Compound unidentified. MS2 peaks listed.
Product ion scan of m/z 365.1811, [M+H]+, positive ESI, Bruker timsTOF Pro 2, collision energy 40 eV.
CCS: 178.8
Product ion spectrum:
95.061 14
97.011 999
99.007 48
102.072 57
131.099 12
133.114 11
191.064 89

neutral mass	364.1733
precursor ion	C18H26FN4OS+
fragments	102.072 C5H9FN+; 97.011 C5H5S+
formula	C18H25FN4OS
rdbe	8
groups	amide; tertiary amine; pyrrolidine; thiophene; pyrazole
smiles	CN(CC1CC(F)CN1Cc1cccs1)C(=O)CCc1cnn(C)c1
